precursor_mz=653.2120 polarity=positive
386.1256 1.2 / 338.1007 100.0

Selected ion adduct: [2M+Na]+
Formula: C17H17NO5
MS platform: Bruker timsTOF Pro 2
Energy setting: 40 eV
CCS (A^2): 248.7
